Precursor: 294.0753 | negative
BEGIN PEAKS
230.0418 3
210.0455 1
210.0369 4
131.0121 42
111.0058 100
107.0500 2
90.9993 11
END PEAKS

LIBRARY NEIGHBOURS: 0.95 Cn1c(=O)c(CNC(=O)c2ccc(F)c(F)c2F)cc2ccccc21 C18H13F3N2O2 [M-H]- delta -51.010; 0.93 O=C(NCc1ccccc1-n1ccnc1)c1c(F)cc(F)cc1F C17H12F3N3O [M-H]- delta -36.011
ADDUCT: [M-H]-
NEUTRAL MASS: 295.0820
CANDIDATE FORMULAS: C11H18ClNO6 (+1.1 ppm), C15H12F3NO2 (+1.9 ppm), C8H17F4N3S2 (+8.7 ppm); 44 CHNOPSFCl formulas within 10 ppm
FORMULA: C15H12F3NO2
GROUPS: amide; phenol; benzene ring; aryl fluoride
SMILES: CN(Cc1cccc(O)c1)C(=O)c1ccc(F)c(F)c1F
INSTRUMENT: Bruker timsTOF Pro 2
COLLISION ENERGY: 60 eV
CCS: 165.2
